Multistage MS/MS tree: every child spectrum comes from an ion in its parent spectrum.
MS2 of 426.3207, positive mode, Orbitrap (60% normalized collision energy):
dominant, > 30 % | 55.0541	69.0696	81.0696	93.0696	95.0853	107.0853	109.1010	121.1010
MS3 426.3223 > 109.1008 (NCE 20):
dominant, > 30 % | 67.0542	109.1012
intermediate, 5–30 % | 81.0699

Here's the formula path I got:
C24H44NO5+ -(C16H31NO5)-> C8H13+
Question: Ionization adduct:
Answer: [M+NH4]+
Question: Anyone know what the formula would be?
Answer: C24H40O5
Question: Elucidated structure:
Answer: C=C1CCC2C(C)(C)C(O)CCC2(C)C1CCC(C)CCOC(=O)CCC(=O)O
